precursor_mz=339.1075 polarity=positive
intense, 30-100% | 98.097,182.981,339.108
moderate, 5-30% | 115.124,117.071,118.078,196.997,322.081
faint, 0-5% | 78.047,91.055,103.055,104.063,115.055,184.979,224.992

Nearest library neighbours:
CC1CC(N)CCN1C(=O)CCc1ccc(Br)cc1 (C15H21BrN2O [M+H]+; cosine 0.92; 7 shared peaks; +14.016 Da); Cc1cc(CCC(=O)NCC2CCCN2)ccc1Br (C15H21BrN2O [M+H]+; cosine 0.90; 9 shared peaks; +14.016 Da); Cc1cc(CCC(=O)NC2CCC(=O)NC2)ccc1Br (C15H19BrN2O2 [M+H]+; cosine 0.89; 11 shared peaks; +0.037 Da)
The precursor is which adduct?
[M+H]+
Which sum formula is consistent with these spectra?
C16H23BrN2O
Formula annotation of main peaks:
322.081 C16H21BrNO+; 196.997 C9H10Br+; 182.981 C8H8Br+; 118.078 C9H10+; 117.071 C9H9+; 115.124 C6H15N2+; 104.063 C8H8+; 98.097 C6H12N+
Annotated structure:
Cc1cc(CCC(=O)N2CCC(N)CC2C)ccc1Br
MS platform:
Bruker timsTOF Pro 2
Collision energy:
20/40/60 eV combined
Collision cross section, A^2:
172.7
